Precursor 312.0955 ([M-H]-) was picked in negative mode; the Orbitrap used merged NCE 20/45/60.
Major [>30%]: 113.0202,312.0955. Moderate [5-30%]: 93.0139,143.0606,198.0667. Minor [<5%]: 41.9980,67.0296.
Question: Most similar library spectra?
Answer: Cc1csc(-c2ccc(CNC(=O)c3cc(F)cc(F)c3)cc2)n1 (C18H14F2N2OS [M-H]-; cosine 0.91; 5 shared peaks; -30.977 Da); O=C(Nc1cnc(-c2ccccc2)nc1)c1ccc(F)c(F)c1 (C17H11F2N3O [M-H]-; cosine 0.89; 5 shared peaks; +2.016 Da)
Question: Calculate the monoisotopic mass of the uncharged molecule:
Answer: 313.1027
Question: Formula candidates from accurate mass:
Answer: C17H13F2N3O (+0.3 ppm), C12H11N9O2 (-2.5 ppm), C14H20ClN3OS (+3.9 ppm), C13H20N3O2PS (+4.4 ppm), C9H20FN5O2S2 (-4.7 ppm); 23 CHNOPSFCl formulas within 5 ppm
Question: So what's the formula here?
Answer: C17H13F2N3O
Question: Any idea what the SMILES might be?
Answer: O=C(NCc1ccc(-n2ccnc2)cc1)c1ccc(F)c(F)c1
Question: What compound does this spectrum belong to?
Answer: 3,4-DIFLUORO-N-{[4-(1H-IMIDAZOL-1-YL)PHENYL]METHYL}BENZAMIDE
